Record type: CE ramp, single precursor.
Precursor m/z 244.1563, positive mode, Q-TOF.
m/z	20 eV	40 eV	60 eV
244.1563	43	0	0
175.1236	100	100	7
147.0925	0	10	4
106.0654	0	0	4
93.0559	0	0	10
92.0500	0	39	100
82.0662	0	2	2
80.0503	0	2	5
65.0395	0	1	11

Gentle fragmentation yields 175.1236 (C11H15N2+) as the main ion, while stronger fragmentation makes 92.0500 (C6H6N+) the main ion.
Q: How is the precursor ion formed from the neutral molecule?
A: [M+H]+
Q: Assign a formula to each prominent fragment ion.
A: 175.1236 C11H15N2+, 147.0925 C9H11N2+, 92.0500 C6H6N+, 65.0395 C5H5+
Q: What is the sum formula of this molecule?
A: C13H17N5
Q: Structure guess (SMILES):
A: c1cc(CN2CCCCC2c2nc[nH]n2)ccn1
